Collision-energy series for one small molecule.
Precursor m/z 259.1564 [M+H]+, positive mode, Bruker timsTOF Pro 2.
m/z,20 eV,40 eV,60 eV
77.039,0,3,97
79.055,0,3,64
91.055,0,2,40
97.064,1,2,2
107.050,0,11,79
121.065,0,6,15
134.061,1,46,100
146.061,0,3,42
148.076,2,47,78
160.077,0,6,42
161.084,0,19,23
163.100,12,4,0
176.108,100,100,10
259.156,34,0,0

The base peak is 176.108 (C11H14NO+) when the collision energy is low and 134.061 (C8H8NO+) when it is high.
Fragments: 176.108 C11H14NO+; 160.077 C10H10NO+; 148.076 C9H10NO+; 146.061 C9H8NO+; 134.061 C8H8NO+; 121.065 C8H9O+; 107.050 C7H7O+; 91.055 C7H7+
Formula: C14H18N4O
Smiles: Cc1ccc2c(c1)OC(C)CN2Cc1cnnn1C
